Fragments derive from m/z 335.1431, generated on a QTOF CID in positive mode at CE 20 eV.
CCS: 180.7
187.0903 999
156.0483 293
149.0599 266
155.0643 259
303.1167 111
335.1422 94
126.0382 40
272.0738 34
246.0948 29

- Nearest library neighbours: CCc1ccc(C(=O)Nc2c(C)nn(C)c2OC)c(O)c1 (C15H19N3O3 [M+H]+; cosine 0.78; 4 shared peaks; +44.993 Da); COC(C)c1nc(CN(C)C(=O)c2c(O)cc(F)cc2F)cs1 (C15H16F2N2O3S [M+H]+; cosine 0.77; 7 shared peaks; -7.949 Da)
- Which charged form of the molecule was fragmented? [M+H]+
- What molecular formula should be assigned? C17H22N2O3S
- Compound: 3-ethyl-2-hydroxy-N-{[2-(1-methoxyethyl)-1,3-thiazol-4-yl]methyl}-N-methylbenzamide
- Structure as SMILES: CCc1cccc(C(=O)N(C)Cc2csc(C(C)OC)n2)c1O
